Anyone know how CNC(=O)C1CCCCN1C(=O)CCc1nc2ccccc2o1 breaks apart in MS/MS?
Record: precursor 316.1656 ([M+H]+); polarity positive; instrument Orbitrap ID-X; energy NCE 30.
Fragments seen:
84.0805   6 C5H10N+
139.0864   7 C7H11N2O+
155.0814   7 C7H11N2O2+
174.0551   100 C10H8NO2+
177.0913   3
183.0765   8
285.1241   3 C16H17N2O3+
